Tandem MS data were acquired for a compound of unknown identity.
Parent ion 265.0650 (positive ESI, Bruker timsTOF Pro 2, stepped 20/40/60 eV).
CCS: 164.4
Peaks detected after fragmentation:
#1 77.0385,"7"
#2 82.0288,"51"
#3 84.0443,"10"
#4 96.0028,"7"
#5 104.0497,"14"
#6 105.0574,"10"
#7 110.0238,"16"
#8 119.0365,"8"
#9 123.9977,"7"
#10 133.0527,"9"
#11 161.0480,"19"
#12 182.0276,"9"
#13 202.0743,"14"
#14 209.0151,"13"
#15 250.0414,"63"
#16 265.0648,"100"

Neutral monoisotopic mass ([M+H]+): 265.0650 - 1.0073 = 264.0577 Da
41 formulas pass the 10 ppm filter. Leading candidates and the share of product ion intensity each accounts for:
C9H13FN2O4S -1.1 ppm, 88%
C12H12N2O3S +3.3 ppm, 100%
C8H11F2N4O2P -4.0 ppm, 87%
C7H13ClN6OS +6.5 ppm, 100%
C9H10F2N2O5 +7.4 ppm, 88%
Rather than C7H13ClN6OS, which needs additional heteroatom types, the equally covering C12H12N2O3S is selected (+3.3 ppm, RDBE 8).
Interpreting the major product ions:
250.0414 C11H10N2O3S+, loss of a methyl radical (CH3)
202.0743 C11H10N2O2+, loss of CH3OS
110.0238 C5H4NO2+, loss of C7H9NOS
104.0497 C7H6N+, loss of C5H7NO3S
82.0288 C4H4NO+, loss of C8H9NO2S
Fragment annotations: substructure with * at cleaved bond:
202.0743 *c1cccc(NC(=O)c2cc(C)no2)c1
110.0238 *C(=O)c1cc(C)no1
82.0288 *c1cc(C)no1
Thus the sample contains N-(3-methanesulfinylphenyl)-3-methyl-1,2-oxazole-5-carboxamide (C12H12N2O3S), drawn as Cc1cc(C(=O)Nc2cccc(S(C)=O)c2)on1.
